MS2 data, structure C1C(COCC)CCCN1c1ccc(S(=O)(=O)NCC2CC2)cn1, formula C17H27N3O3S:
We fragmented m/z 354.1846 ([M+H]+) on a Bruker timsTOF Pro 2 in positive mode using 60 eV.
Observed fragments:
DOMINANT, over 30%	120.069 200.050
INTERMEDIATE, 5 to 30%	78.034 106.053 119.061 131.061 132.069 145.077 146.084 174.116 186.034 212.050 226.066 254.097
